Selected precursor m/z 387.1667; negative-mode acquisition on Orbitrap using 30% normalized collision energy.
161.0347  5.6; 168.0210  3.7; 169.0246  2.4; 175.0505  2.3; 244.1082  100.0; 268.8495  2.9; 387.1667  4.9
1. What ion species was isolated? [M-H]-
2. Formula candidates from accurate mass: C19H24N4O5 (-1.8 ppm), C15H20F4N8 (-1.9 ppm), C18H32Cl2F2O2 (-2.0 ppm), C12H21FN10O4 (+2.2 ppm), C12H21F5N8O (-4.8 ppm); 48 CHNOPSFCl formulas within 5 ppm
3. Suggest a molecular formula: C19H24N4O5
4. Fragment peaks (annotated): 244.1082 C13H14N3O2-; 161.0347 C8H5N2O2-
5. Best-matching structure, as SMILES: C(=O)(NC(C)C(=O)OCC)N1CCC(n2c(=O)[nH]c3ccccc3c2=O)CC1
